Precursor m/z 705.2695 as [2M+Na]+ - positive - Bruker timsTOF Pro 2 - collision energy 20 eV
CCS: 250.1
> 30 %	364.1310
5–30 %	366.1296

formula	C15H23N3O4S
